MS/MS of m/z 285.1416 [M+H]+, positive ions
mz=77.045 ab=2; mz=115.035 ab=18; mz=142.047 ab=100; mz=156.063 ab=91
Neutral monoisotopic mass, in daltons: 284.1336. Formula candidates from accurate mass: C9H16N8O3 (-0.7 ppm), C11H19F3N2O3 (-1.6 ppm), C14H18F2N2O2 (+2.4 ppm); 22 CHNOPSFCl formulas within 10 ppm. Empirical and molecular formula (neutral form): C14H18F2N2O2. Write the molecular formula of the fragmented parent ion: C14H19F2N2O2+. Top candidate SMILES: CCCCC(=O)NC(C(=O)NC)c1ccc(F)c(F)c1. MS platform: Bruker timsTOF Pro 2. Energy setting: 40 eV. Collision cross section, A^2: 242.5.
